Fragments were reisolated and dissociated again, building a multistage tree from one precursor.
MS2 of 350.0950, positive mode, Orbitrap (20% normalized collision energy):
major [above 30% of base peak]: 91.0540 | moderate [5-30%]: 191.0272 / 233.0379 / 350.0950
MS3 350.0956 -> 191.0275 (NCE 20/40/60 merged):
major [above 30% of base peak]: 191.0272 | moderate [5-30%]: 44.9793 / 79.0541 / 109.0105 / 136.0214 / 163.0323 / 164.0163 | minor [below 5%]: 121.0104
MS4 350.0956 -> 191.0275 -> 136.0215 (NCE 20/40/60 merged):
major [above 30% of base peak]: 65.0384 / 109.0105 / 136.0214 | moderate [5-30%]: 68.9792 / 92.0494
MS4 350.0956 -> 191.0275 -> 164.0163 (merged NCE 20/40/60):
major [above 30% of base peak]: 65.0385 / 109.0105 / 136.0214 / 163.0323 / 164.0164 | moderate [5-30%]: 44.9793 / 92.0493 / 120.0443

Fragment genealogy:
C19H16N3O2S+ -(C10H9NO)-> C9H7N2OS+ -(C2HNO)-> C7H6NS+
C19H16N3O2S+ -(C10H9NO)-> C9H7N2OS+ -(CHN)-> C8H6NOS+
{"adduct": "[M+H]+", "formula": "C19H15N3O2S", "smiles": "Cc1cccc2sc(N(Cc3ccccc3)C(=O)c3ccno3)nc12"}
